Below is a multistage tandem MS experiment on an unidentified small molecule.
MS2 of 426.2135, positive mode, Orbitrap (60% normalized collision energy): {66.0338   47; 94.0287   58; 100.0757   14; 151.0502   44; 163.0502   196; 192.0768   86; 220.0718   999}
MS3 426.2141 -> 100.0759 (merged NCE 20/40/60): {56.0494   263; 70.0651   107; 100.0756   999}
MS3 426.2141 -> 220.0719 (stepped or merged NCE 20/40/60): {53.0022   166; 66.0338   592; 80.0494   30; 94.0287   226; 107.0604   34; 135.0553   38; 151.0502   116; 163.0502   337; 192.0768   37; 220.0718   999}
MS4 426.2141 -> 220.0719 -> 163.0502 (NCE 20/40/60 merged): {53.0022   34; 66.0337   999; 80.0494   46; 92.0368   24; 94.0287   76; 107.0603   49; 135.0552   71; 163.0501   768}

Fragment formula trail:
C22H28N5O4+ -(C17H18N4O3)-> C5H10NO+
C22H28N5O4+ -(C12H18N2O)-> C10H10N3O3+ -(C2H3NO)-> C8H7N2O2+
adduct	[M+H]+
formula	C22H27N5O4
smiles	O=c1c2cc(C(=O)Nc3ccc(CCN4CCOCC4)cc3)n(C)c2n(C)c(=O)n1C
